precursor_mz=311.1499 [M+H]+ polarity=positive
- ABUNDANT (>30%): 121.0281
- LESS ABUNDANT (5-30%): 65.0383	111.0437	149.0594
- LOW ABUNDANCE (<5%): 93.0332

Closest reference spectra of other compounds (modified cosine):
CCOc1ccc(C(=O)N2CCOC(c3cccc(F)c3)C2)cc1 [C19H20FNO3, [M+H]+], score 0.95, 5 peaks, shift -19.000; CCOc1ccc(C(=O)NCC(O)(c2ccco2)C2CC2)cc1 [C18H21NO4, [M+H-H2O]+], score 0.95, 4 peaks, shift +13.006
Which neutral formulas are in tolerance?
C9H22N6O4S (+1.0 ppm), C17H18N4O2 (-1.1 ppm), C12H19ClN8 (+1.6 ppm), C9H20ClFN8O (-2.1 ppm), C12H18F4N4O (+3.1 ppm); 18 CHNOPSFCl formulas within 5 ppm
Formula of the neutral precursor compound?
C17H18N4O2
What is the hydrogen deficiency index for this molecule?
11
Please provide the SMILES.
CCOc1ccc(C(=O)Nc2nc3cccnc3n2CC)cc1
Instrument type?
Orbitrap ID-X
Collision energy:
NCE 60%
